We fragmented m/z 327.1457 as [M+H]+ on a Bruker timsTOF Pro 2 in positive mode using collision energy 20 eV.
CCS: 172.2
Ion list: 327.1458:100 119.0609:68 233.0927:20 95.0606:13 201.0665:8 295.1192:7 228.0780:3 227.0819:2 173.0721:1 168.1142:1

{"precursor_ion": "C17H19N4O3+", "formula": "C17H18N4O3", "groups": "amide; methoxy; nitrile; benzene ring; pyrrolidine; imidazole", "smiles": "COC1CC(c2ncc[nH]2)N(C(=O)COc2ccccc2C#N)C1"}
